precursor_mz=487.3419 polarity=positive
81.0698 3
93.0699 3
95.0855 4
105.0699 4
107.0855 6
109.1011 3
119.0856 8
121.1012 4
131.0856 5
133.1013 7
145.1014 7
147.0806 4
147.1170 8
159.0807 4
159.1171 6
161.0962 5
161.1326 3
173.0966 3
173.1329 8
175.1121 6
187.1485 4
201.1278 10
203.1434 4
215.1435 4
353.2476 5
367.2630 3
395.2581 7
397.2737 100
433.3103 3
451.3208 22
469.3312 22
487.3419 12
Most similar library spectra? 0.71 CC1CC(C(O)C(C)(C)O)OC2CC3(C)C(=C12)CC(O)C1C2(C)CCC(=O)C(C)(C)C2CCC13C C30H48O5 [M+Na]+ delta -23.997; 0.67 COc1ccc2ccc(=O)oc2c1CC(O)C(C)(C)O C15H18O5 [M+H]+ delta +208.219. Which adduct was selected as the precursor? [M+H]+. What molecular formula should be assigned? C30H46O5. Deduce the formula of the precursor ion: C30H47O5+. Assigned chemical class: Prenol lipids / Triterpenoids. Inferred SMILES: CC(CC(O)C(O)C(C)(C)O)C1=C2C=CC3C4(C)CCC(=O)C(C)(C)C4CCC3(C)C2(C)CC1=O. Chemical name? 11-Anhydro-16-oxoalisol A. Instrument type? Orbitrap ID-X. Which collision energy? stepped or merged NCE 20/30/60.
